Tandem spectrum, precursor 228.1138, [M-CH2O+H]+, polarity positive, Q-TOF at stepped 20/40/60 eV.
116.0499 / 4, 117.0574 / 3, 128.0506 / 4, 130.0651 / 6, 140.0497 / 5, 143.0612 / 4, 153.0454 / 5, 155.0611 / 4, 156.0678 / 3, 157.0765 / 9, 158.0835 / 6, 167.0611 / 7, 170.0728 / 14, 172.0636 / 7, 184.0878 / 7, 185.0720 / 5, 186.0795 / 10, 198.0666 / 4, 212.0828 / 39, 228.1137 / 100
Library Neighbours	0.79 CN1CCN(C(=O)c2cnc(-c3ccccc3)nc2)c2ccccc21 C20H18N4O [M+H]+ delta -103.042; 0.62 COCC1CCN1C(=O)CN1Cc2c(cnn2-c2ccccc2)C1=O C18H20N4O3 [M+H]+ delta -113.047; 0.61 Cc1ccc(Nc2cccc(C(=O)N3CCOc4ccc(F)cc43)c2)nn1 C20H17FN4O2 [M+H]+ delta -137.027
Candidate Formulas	C8H21Cl2N5 (-1.2 ppm), C14H15N3O2 (+2.6 ppm), C11H19ClF3N (+5.0 ppm), C9H21FNO4P (-8.3 ppm); 16 CHNOPSFCl formulas within 10 ppm
Formula	C14H15N3O2
Fragments	212.0828 C12H10N3O+; 170.0728 C10H8N3+; 157.0765 C10H9N2+
Smiles	COc1ccc(-c2n[nH]cc2C(=O)NC2CC2)cc1
